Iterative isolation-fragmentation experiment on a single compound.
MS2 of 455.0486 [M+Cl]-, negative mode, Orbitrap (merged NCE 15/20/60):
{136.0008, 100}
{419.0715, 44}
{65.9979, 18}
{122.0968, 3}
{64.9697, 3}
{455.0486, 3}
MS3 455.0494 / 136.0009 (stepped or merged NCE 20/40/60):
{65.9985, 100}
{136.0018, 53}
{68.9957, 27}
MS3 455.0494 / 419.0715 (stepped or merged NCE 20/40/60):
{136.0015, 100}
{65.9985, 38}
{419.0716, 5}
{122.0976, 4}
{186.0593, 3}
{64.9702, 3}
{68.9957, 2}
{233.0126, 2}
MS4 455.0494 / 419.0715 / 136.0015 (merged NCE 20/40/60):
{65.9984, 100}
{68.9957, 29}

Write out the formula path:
C17H19ClF3N2O3S2-, minus C13H18ClNO2S2 gives C4HF3NO-
C17H19ClF3N2O3S2-, minus ClH gives C17H18F3N2O3S2-, minus C13H17NO2S2 gives C4HF3NO-
{"formula": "C17H19F3N2O3S2", "name": "N-[2-(CYCLOHEX-1-EN-1-YL)ETHYL]-2-METHYL-5-[5-(TRIFLUOROMETHYL)-1,2-OXAZOL-3-YL]THIOPHENE-3-SULFONAMIDE", "smiles": "Cc1sc(-c2cc(C(F)(F)F)on2)cc1S(=O)(=O)NCCC1=CCCCC1"}
